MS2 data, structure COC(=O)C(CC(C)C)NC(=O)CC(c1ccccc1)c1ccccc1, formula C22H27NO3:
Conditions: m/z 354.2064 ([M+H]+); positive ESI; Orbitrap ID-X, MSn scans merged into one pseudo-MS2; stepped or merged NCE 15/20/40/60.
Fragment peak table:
M/Z: 41.0386 43.0542 44.0495 86.0963 146.1176 152.0619 165.0698 166.0775 167.0854 294.1855 322.1803 354.2062
I: 4 5 16 100 66 9 10 3 60 12 5 8
annotation: [C3H5+] [C3H7+] [C2H6N+] [C5H12N+] [C7H16NO2+] - [C13H9+] [C13H10+] [C13H11+] [C20H24NO+] [C21H24NO2+] [C22H28NO3+]
